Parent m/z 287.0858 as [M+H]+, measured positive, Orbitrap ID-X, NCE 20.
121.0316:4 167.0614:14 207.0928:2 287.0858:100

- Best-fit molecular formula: C12H15FN2O3S
- Proposed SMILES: CC(CS(C)(=O)=O)N(C)c1nc2c(F)cccc2o1
